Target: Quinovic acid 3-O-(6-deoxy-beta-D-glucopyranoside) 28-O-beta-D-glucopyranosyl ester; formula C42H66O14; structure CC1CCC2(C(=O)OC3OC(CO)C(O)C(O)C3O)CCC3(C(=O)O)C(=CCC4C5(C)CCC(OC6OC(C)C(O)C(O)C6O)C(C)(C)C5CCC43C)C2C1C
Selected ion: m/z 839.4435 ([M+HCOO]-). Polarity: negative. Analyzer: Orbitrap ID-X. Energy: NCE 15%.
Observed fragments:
above 30% of base peak at m/z 587.3947 [C35H55O7-]; 179.0556 [C6H11O6-]; 101.0241 [C4H5O3-]; 260.0526; 119.0346 [C4H7O4-]; 89.0241 [C3H5O3-]; 161.0453 [C6H9O5-]; 113.0241 [C5H5O3-].
5-30% at m/z 793.4347 [C42H65O14-]; 143.0348 [C6H7O4-]; 261.0553; 59.0135 [C2H3O2-]; 71.0136 [C3H3O2-]; 749.4472 [C41H65O12-].
